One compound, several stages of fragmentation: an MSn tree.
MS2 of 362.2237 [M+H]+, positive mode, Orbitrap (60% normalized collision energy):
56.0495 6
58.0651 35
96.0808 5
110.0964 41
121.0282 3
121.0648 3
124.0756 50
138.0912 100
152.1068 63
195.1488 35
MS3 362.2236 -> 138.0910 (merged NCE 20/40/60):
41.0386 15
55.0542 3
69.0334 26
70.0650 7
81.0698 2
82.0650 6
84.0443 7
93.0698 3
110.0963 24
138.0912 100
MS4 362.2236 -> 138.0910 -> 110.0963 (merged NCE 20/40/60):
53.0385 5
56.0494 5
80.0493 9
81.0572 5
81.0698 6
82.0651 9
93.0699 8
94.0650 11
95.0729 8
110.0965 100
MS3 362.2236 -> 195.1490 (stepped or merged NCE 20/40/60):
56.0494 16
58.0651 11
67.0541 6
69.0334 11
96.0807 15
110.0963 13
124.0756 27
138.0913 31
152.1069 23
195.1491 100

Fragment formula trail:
C20H29FN3O2+ -(C12H17FN2O)-> C8H12NO+ -(CO)-> C7H12N+
C20H29FN3O2+ -(C9H10FNO)-> C11H19N2O+
FORMULA: C20H28FN3O2
SMILES: CC(C(=O)N(C)Cc1cccc(F)c1)N1CCC(N2CCCC2=O)CC1
